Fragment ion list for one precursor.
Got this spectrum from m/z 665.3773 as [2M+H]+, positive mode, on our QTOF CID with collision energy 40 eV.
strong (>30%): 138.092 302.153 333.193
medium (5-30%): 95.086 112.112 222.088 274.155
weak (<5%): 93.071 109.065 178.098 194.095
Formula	C17H24N4O3
Groups	amide, lactam, morpholine, pyrrolidine, pyrazole
Smiles	CN1C(=O)COC(C(=O)N2CCC3(CCC3)C2)C1c1cnn(C)c1
